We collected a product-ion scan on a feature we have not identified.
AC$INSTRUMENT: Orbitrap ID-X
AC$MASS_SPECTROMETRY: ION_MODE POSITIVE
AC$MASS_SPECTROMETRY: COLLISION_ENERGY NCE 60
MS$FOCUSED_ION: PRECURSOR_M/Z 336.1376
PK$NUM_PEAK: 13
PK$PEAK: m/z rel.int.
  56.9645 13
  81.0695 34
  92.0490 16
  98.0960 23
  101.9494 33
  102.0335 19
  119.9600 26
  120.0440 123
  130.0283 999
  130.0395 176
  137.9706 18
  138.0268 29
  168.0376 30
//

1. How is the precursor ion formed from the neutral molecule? [M+H]+
2. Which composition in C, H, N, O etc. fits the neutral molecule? C16H21N3O3S
3. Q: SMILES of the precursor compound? CCS(=O)(=O)N(C)C1CCN(C(=O)c2cccc(C#N)c2)CC1
